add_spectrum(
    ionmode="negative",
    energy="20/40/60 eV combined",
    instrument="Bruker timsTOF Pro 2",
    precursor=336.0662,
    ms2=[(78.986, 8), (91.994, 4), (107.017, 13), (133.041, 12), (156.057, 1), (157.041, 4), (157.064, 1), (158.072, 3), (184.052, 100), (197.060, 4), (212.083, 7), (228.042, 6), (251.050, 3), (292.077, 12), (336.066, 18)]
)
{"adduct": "[M-H]-", "formula": "C14H15N3O5S", "smiles": "CC(C(=O)Nc1cccc(-n2ccc(C(=O)O)n2)c1)S(C)(=O)=O"}
